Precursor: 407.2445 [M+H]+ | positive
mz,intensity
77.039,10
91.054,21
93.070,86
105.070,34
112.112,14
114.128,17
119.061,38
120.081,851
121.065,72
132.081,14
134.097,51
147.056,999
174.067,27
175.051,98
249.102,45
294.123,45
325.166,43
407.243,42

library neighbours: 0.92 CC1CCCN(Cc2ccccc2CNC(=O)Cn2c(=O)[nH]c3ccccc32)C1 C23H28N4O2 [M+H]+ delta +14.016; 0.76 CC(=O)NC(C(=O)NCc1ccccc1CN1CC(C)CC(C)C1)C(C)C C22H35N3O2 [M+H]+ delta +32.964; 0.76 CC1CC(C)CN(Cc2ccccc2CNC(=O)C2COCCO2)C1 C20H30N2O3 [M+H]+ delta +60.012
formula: C24H30N4O2
rdbe: 12
smiles: CN(Cc1ccccc1CNC(=O)Cn1c(=O)[nH]c2ccccc21)C1CCCCC1
instrument: Bruker timsTOF Pro 2
collision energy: 40 eV
ccs: 197.9
